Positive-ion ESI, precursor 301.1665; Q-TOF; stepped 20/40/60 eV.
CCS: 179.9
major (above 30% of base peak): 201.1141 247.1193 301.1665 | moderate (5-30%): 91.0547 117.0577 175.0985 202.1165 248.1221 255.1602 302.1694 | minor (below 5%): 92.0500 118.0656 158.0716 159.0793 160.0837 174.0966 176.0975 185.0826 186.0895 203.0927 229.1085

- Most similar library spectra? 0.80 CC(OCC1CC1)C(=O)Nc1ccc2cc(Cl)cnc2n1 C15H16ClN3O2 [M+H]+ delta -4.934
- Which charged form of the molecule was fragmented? [M+H]+
- neutral_monoisotopic_mass: 300.1586
- Which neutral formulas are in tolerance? C16H20N4O2 (+2.0 ppm), C15H25ClN2O2 (-4.1 ppm), C13H24N4O2S (-9.2 ppm); 25 CHNOPSFCl formulas within 10 ppm
- Provide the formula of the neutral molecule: C16H20N4O2
- Present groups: amide, benzene ring
- Inferred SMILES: CC(OCC1CC1)C(=O)Nc1cccc(-c2nncn2C)c1
